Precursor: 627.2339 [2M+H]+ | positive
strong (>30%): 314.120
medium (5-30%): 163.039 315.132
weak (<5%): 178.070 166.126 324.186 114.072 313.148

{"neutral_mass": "313.1126", "formula": "C15H17F2NO4", "rdbe": "7", "smiles": "O=C(c1ccc2c(c1)OCCO2)N1CCC(O)(C(F)F)CC1", "name": "4-(difluoromethyl)-1-(2,3-dihydro-1,4-benzodioxine-6-carbonyl)piperidin-4-ol", "instrument": "Bruker timsTOF Pro 2", "collision_energy": "20/40/60 eV combined", "ccs": "239.9"}
